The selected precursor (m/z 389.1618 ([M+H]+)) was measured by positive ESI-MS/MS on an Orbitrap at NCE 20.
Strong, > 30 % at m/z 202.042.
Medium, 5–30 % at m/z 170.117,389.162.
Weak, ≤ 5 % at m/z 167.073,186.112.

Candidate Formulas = C21H25ClN2O3 (-2.2 ppm), C13H27Cl2FN6O2 (-2.9 ppm), C13H30FN4O2PS2 (+3.5 ppm), C10H20F4N10S (+4.1 ppm); 58 CHNOPSFCl formulas within 5 ppm
Formula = C21H25ClN2O3
Fragments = 202.042 C12H9ClN+, 186.112 C9H16NO3+, 170.117 C9H16NO2+, 167.073 C12H9N+
Name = Bepotastine
Smiles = O=C(O)CCCN1CCC(OC(c2ccc(Cl)cc2)c2ccccn2)CC1
